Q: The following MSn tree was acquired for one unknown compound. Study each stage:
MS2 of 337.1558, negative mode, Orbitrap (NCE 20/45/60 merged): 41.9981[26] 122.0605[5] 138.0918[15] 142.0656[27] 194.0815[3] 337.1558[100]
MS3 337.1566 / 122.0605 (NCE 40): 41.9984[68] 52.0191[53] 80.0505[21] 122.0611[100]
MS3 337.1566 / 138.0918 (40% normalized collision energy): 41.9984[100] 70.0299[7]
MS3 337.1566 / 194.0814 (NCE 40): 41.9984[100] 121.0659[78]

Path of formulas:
C20H21N2O3-, minus C13H13NO2 gives C7H8NO-
C20H21N2O3-, minus C12H9NO2 gives C8H12NO-
C20H21N2O3-, minus C10H9N gives C10H12NO3-
1. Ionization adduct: [M-H]-
2. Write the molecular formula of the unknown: C20H22N2O3
3. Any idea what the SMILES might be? O=C(O)C12CCC(C(=O)NCCc3cnc4ccccc4c3)(CC1)C2
